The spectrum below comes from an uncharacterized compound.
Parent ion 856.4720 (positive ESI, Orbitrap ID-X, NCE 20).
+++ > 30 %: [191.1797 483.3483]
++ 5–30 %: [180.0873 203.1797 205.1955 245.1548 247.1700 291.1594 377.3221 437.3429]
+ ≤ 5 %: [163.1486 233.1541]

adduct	[M+NH4]+
formula	C43H66O16
smiles	OC1C(C(=O)O)OC(OC2CCC3(C)C(CCC4(C)C3CC=C3C5CC(C)(C(=O)OC)CCC5(C(=O)OC5OC(CO)C(O)C(O)C5O)CCC34C)C2(C)C)C(O)C1O
